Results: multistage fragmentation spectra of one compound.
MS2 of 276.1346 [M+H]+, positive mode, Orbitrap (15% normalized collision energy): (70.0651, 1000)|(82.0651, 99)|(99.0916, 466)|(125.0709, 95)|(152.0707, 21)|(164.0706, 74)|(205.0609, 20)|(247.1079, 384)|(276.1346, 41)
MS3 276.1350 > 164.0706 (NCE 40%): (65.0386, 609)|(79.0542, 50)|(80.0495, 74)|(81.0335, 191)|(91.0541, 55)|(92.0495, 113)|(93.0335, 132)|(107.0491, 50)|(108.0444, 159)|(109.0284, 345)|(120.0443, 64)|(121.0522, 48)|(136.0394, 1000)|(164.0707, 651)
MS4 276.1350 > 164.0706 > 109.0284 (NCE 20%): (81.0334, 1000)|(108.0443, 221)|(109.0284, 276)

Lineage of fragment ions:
C14H18N3O3+ -(C5H8N2O)-> C9H10NO2+ -(C3H5N)-> C6H5O2+
Provide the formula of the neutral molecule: C14H17N3O3. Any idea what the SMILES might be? O=C(Nc1cccc2c1OCCO2)NC1C2CNCC21.
